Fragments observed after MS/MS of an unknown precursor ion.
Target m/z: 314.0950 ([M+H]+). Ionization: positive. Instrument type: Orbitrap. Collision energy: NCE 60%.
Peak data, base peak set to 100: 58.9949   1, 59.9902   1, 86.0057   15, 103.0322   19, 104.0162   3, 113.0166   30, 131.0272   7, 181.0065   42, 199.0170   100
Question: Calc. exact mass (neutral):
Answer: 313.0885
Question: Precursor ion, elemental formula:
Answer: C16H16N3O2S+
Question: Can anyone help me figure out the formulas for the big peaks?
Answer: 181.0065 C7H5N2O2S+; 113.0166 C4H5N2S+
Question: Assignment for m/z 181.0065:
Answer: C7H5N2O2S+
Question: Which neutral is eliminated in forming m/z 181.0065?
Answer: C9H11N
Question: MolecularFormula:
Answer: C16H15N3O2S
Question: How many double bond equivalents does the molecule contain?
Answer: 11
Question: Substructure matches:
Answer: amide; thioether; benzene ring; pyrimidine
Question: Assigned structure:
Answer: CC1Cc2ccccc2N1C(=O)c1cnc2n(c1=O)CCS2
